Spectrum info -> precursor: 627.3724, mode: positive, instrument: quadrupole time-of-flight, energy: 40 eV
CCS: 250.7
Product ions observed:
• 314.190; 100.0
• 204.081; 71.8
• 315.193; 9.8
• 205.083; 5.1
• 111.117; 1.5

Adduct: [2M+H]+
Formula: C15H27N3O2S
Smiles: CCn1cc(S(=O)(=O)N(C)C2CCC(C)(C)CC2)nc1C
Name: N-(4,4-dimethylcyclohexyl)-1-ethyl-N,2-dimethyl-1H-imidazole-4-sulfonamide
